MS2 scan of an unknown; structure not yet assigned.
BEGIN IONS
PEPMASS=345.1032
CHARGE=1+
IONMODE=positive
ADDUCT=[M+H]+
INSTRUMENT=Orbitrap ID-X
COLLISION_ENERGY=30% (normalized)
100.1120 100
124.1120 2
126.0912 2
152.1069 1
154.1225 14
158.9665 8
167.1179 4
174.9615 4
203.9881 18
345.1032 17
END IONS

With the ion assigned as [M+H]+, the free molecule has mass 345.1032 - 1.0073 = 344.0959.
Candidates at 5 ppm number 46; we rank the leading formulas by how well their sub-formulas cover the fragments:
C14H21N2O4PS -0.1 ppm, 100%
C15H21ClN2O3S -0.6 ppm, 100%
C9H22ClN6O2PS +2.4 ppm, 100%
C11H22FN2O5PS -3.4 ppm, 100%
Coverage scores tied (C15H21ClN2O3S, C14H21N2O4PS); formula set to C15H21ClN2O3S (-0.6 ppm, RDBE 6).
Annotated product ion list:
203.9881 C7H7ClNO2S+, loss of C8H15NO
174.9615 C6H4ClO2S+, loss of C9H18N2O
158.9665 C6H4ClOS+, loss of C9H18N2O2
154.1225 C9H16NO+, loss of C6H6ClNO2S
100.1120 C6H14N+, loss of C9H8ClNO3S
Likely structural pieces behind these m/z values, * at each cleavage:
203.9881 *CNS(=O)(=O)c1ccc(Cl)cc1
174.9615 *S(=O)(=O)c1ccc(Cl)cc1
154.1225 *CCC(=O)N1CCC(C)CC1
100.1120 *N1CCC(C)CC1
The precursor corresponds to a C15H21ClN2O3S species with structure CC1CCN(C(=O)CCNS(=O)(=O)c2ccc(Cl)cc2)CC1.
